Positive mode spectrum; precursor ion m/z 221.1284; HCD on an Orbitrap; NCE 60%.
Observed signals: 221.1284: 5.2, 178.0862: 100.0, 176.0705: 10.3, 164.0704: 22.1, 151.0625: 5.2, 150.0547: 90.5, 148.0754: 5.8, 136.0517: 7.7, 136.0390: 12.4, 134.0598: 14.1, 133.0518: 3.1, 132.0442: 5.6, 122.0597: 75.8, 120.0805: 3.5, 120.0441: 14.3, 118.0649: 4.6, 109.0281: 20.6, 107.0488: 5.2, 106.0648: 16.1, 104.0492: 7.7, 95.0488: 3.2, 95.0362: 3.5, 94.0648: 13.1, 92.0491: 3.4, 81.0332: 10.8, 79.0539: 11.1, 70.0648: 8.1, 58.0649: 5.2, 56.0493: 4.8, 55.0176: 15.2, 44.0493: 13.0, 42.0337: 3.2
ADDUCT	[M+H]+
NEUTRAL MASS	220.1212
PRECURSOR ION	C12H17N2O2+
FRAGMENTS	178.0862 C10H12NO2+, 150.0547 C8H8NO2+, 122.0597 C7H8NO+
FORMULA	C12H16N2O2
RDBE	6
CLASS	Diazinanes / Piperazines
GROUPS	secondary amine, aniline nitrogen, benzene ring, piperazine
SMILES	c1cc2c(c(N3CCNCC3)c1)OCCO2
NAME	Eltoprazine
